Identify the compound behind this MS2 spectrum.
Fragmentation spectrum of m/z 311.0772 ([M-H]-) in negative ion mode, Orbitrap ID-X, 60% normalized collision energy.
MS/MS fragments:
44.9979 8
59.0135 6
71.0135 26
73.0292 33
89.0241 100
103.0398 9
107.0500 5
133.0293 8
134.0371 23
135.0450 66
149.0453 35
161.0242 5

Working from [M-H]-: M = 311.0772 + 1.0073 = 312.0845 Da.
30 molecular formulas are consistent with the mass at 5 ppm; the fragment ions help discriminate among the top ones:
C14H16O8 -0.1 ppm, 100%
C10H12F4N4O3 -0.2 ppm, 99%
C9H13N8O3P -1.1 ppm, 100%
C11H16F3N2O3P -1.9 ppm, 99%
C7H13F5N4O4 -3.9 ppm, 97%
Result: C14H16O8 (-0.1 ppm, RDBE 7). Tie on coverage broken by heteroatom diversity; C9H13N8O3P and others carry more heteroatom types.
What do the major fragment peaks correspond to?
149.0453 C5H9O5-, loss of a caffeoyl unit (C9H6O3)
135.0450 C8H7O2-, loss of C6H8O6
134.0371 C8H6O2-, loss of C6H9O6
103.0398 C4H7O3-, loss of C10H8O5
89.0241 C3H5O3-, loss of C11H10O5
73.0292 C3H5O2-, loss of C11H10O6
71.0135 C3H3O2-, loss of C11H12O6
Q: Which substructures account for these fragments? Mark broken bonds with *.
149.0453 *OC(C)(C(=O)O)C(O)CO
135.0450 *C=Cc1ccc(O)c(O)c1
134.0371 *C=Cc1ccc(O)c(O)c1
89.0241 *OC(*)(C)C(=O)O
npclassifier: Shikimates and Phenylpropanoids > Phenylpropanoids (C6-C3)
Best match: (2S,3S)-2-[(E)-3-(3,4-dihydroxyphenyl)prop-2-enoyl]oxy-3,4-dihydroxy-2-methylbutanoic acid (C14H16O8), SMILES CC(OC(=O)C=Cc1ccc(O)c(O)c1)(C(=O)O)C(O)CO
